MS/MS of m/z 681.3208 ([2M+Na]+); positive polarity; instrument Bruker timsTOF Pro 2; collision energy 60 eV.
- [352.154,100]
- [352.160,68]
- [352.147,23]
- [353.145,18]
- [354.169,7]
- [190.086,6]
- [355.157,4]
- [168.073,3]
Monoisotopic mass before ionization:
329.1652
Neutral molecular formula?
C17H20FN5O
